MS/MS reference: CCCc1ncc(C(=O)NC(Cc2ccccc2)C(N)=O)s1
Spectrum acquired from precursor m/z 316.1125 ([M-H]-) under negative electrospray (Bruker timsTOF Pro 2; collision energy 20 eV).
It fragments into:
* (189.067,100%)
* (316.113,28%)
* (98.012,16%)
* (161.071,4%)
* (225.057,3%)
* (169.043,2%)
* (126.037,2%)
